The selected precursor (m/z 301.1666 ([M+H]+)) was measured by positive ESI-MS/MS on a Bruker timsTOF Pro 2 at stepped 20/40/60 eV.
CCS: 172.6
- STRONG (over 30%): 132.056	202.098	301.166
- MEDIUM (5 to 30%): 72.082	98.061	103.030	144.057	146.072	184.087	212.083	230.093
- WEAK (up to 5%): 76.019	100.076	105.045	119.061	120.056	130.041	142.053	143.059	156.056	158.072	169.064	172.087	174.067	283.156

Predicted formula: C16H20N4O2. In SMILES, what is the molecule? C1CCN(C(=O)C2(O)CCCN(c3cc(C#N)ccn3)C2)C1. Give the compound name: 2-[3-hydroxy-3-(pyrrolidine-1-carbonyl)piperidin-1-yl]pyridine-4-carbonitrile.
